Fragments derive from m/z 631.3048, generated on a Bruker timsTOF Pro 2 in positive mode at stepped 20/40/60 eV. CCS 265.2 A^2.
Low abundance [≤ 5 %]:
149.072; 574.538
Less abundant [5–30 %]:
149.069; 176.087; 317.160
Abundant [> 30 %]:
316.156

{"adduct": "[2M+H]+", "neutral_mass": "315.1495", "formula": "C16H18FN5O", "name": "N-[2-(2-fluorophenoxy)butyl]-3-methyl-[1,2,4]triazolo[4,3-b]pyridazin-6-amine", "smiles": "CCC(CNc1ccc2nnc(C)n2n1)Oc1ccccc1F"}
